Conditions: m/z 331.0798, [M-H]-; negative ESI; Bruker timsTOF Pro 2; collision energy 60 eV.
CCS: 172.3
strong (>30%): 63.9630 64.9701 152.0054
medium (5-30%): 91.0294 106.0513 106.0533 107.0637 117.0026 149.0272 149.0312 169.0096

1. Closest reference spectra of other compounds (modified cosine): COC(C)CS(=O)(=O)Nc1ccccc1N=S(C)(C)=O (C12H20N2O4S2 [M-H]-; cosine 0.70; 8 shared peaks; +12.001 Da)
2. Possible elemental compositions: C13H20N2O4S2 (+1.9 ppm), C16H11F3N4O (-4.3 ppm), C12H23F2O2PS2 (+7.7 ppm); 87 CHNOPSFCl formulas within 10 ppm
3. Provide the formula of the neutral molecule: C13H20N2O4S2
4. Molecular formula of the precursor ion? C13H19N2O4S2-
5. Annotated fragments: 149.0312 C8H7NS-, 149.0272 C5H9O3S-, 117.0026 C4H5O2S-, 64.9701 HO2S-, 63.9630 O2S-
6. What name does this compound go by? N-(2-{[dimethyl(oxo)-lambda6-sulfanylidene]amino}phenyl)-1-(oxolan-2-yl)methanesulfonamide
7. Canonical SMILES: CS(C)(=O)=Nc1ccccc1NS(=O)(=O)CC1CCCO1
